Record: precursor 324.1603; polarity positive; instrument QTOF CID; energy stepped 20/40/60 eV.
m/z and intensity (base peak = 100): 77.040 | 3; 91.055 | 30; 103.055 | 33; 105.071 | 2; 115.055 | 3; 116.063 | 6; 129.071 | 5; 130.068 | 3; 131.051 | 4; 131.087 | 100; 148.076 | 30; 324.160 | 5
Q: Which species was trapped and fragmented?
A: [M+H]+
Q: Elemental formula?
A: C20H21NO3
Q: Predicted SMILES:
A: O=C(O)c1ccccc1CCNC(=O)C1(c2ccccc2)CCC1
Q: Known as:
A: 2-{2-[(1-phenylcyclobutyl)formamido]ethyl}benzoic acid
